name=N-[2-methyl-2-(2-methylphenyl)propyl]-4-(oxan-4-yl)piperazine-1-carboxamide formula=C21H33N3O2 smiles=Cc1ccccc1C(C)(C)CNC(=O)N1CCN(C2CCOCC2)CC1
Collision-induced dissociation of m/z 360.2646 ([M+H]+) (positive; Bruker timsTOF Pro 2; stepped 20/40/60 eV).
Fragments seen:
87.092[7] C4H11N2+
99.092[9] C5H11N2+
105.071[2] C8H9+
171.150[100] C9H19N2O+
360.265[4] C21H34N3O2+
